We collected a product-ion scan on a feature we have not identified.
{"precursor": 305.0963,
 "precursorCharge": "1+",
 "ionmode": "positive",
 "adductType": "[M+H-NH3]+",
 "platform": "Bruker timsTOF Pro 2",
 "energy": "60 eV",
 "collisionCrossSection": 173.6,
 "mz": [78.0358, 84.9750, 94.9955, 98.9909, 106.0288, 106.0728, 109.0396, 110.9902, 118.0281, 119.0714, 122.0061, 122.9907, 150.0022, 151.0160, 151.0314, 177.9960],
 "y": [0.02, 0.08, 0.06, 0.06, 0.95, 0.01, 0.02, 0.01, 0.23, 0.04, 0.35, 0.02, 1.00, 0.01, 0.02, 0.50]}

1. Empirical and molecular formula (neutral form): C15H19N3O3S
2. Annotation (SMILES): C(=O)(NC(CC)(C(N)=O)C(C)C)c1csc(-c2ccoc2)n1
